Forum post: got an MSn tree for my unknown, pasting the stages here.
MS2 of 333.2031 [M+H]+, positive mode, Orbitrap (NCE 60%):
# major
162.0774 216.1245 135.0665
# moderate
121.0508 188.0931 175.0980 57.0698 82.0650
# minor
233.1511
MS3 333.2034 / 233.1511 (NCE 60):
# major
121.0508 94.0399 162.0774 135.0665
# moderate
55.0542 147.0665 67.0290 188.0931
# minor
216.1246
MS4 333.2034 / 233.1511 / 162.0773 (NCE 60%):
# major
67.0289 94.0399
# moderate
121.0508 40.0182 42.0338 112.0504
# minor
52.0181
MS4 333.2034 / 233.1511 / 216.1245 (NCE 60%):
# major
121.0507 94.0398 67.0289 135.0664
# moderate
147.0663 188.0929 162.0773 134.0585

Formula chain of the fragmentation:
C16H25N6O2+, minus C5H8O2 gives C11H17N6+, minus C4H9N gives C7H8N5+
C16H25N6O2+, minus C5H8O2 gives C11H17N6+, minus H3N gives C11H14N5+
formula: C16H24N6O2
smiles: Cc1nnc2c(N3CCC(NC(=O)OC(C)(C)C)CC3)nccn12
